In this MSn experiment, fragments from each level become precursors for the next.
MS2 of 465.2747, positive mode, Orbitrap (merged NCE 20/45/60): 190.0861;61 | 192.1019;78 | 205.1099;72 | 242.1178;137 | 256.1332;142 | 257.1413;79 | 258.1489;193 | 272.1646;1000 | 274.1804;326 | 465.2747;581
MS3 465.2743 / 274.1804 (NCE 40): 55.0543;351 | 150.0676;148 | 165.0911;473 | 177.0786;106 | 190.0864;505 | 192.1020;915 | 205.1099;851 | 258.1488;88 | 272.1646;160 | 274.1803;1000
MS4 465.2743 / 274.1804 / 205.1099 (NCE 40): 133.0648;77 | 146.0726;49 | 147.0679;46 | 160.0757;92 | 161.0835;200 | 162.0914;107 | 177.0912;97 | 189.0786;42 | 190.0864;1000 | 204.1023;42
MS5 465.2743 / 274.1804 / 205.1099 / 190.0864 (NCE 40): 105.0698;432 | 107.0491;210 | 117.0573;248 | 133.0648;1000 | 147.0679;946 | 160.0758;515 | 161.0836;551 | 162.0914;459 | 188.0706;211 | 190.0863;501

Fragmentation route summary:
C28H37N2O4+, minus C11H13NO2 gives C17H24NO2+, minus C5H9 gives C12H15NO2+, minus CH3 gives C11H12NO2+
1. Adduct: [M+H]+
2. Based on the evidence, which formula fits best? C28H36N2O4
3. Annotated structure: CCC1CN2CCc3cc(OC)c(OC)cc3C2CC1CC1=NCCc2cc(O)c(OC)cc21
4. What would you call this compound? Psychotrine
